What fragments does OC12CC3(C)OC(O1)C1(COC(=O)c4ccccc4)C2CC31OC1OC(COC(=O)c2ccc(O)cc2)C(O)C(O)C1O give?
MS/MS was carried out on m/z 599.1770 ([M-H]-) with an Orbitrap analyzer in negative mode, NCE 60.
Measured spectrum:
59.0132 39 C2H3O2-
71.0132 71 C3H3O2-
85.0288 40 C4H5O2-
93.0339 286 C6H5O-
101.0237 63 C4H5O3-
113.0237 46 C5H5O3-
121.0287 611 C7H5O2-
121.0651 58 C8H9O-
136.0158 70 C7H4O3-
137.0235 999 C7H5O3-
148.0522 54 C9H8O2-
149.0599 141 C9H9O2-
151.0392 63 C8H7O3-
177.0548 63 C10H9O3-
179.0340 135 C9H7O4-
281.0656 97 C13H13O7-
